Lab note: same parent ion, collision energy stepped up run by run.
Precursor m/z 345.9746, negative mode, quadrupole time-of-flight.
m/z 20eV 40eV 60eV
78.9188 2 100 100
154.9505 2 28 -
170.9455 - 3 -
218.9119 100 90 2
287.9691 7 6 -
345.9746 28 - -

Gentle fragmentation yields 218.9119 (C6H4BrO2S-) as the main ion, while stronger fragmentation makes 78.9188 (Br-) the main ion.
Adduct: [M-H]-
Fragments: 218.9119 C6H4BrO2S-; 154.9505 C6H4Br-; 78.9188 Br-
Formula: C12H14BrNO4S
Smiles: O=C(O)CN(CC1CC1)S(=O)(=O)c1cccc(Br)c1
Name: 2-[N-(cyclopropylmethyl)-3-bromobenzenesulfonamido]acetic acid
